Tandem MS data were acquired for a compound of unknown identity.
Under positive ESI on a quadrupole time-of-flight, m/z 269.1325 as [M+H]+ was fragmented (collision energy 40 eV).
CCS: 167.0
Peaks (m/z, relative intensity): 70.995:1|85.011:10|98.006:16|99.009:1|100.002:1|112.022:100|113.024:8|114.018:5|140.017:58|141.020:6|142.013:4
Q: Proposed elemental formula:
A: C13H20N2O2S
Q: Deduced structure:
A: CC(C)OC1CC(NC(=O)CCc2cscn2)C1
